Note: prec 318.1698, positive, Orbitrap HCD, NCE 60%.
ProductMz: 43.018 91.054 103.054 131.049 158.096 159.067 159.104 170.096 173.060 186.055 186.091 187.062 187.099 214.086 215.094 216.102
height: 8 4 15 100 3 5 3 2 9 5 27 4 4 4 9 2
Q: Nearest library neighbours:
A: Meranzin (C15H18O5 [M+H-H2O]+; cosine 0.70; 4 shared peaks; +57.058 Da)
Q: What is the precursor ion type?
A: [M+H]+
Q: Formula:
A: C18H23NO4
Q: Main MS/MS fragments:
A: 215.094 C13H13NO2+, 186.091 C12H12NO+, 173.060 C11H9O2+, 131.049 C9H7O+, 103.054 C8H7+
Q: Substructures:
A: lactam; ketone; benzene ring
Q: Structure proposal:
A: CC(=O)C1=C(O)C(=O)N(CCCOC(C)C)C1c1ccccc1
Q: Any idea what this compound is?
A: 4-acetyl-3-hydroxy-1-(3-isopropoxypropyl)-5-phenyl-1,5-dihydro-2H-pyrrol-2-one
